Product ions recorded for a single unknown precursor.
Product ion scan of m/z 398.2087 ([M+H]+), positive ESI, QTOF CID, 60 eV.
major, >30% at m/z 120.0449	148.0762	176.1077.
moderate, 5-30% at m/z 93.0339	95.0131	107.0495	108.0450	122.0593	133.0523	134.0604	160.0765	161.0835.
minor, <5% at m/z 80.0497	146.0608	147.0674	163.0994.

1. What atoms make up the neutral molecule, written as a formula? C22H27N3O4
2. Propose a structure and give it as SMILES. c1(C(=O)N2CCC(NC(=O)CN3CC(C)(C)Oc4ccccc43)CC2)ccco1
